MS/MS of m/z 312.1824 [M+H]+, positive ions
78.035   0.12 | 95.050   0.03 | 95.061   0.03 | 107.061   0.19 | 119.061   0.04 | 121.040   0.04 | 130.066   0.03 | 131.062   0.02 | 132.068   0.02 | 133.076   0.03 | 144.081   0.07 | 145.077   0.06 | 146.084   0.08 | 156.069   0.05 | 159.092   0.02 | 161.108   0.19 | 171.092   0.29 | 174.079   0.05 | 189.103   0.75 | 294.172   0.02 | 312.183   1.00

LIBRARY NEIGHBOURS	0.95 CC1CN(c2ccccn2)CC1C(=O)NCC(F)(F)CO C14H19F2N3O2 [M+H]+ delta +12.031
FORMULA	C17H21N5O
FRAGMENTS	189.103 C11H13N2O+; 171.092 C11H11N2+; 161.108 C10H13N2+; 146.084 C9H10N2+; 145.077 C9H9N2+; 144.081 C10H10N+; 107.061 C6H7N2+; 78.035 C5H4N+
GROUPS	amide, pyridine, pyrrolidine
SMILES	CC1CN(c2ccccn2)CC1C(=O)NCCc1cnccn1
NAME	(3S,4S)-4-methyl-N-[2-(pyrazin-2-yl)ethyl]-1-(pyridin-2-yl)pyrrolidine-3-carboxamide
INSTRUMENT	Bruker timsTOF Pro 2
COLLISION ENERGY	20/40/60 eV combined
CCS	172.6
